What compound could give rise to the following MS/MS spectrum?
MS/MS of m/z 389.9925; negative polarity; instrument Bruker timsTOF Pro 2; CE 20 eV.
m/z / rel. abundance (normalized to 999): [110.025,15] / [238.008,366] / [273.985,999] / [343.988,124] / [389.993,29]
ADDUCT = [M+HCOO]-
FORMULA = C12H9Cl2F4NO2
NAME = 1-(2,4-dichloro-5-fluorobenzoyl)-3-(trifluoromethyl)pyrrolidin-3-ol
SMILES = O=C(c1cc(F)c(Cl)cc1Cl)N1CCC(O)(C(F)(F)F)C1
